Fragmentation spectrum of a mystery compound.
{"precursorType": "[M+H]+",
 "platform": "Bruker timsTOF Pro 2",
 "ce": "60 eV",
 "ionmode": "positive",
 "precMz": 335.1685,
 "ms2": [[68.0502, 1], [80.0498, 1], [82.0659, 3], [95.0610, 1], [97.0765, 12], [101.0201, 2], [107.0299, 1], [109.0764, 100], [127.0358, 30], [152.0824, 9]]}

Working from [M+H]+: M = 335.1685 - 1.0073 = 334.1612 Da.
Of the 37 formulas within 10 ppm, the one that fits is C17H20F2N4O (+2.1 ppm, RDBE 9).
Peak-by-peak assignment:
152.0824 C7H10N3O+, loss of C10H11F2N
127.0358 C7H5F2+, loss of C10H16N4O
109.0764 C6H9N2+, loss of C11H12F2N2O
97.0765 C5H9N2+, loss of C12H12F2N2O
82.0659 C5H8N+, loss of C12H13F2N3O
Rough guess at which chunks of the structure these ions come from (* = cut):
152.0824 *C(=O)NCc1cnn(C)c1C
127.0358 *Cc1ccc(F)cc1F
109.0764 *Cc1cnn(C)c1C
97.0765 *c1cnn(C)c1C
These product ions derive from c1cc(F)cc(F)c1CN(C(=O)NCc1cnn(C)c1C)C1CC1, molecular formula C17H20F2N4O.
